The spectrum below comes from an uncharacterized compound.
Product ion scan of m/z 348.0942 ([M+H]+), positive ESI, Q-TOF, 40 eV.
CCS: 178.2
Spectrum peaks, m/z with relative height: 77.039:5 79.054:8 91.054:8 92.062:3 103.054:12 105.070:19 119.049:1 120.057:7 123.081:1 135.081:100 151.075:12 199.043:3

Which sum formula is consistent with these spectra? C14H21NO5S2. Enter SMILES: COc1cc(C)c(S(=O)(=O)NCC2(S(C)(=O)=O)CC2)cc1C.
